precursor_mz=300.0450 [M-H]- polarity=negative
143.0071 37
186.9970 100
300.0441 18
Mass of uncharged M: 301.0517
Based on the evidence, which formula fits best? C13H13ClFNO4
MS2 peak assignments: 143.0071 C7H5ClF-
What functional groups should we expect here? carboxylic acid; amide; benzene ring; morpholine; aryl fluoride; aryl chloride
Structure, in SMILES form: Cc1cc(C(=O)N2CCOCC2C(=O)O)c(Cl)cc1F
Instrument: Bruker timsTOF Pro 2
Energy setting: 20 eV
Collision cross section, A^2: 164.2
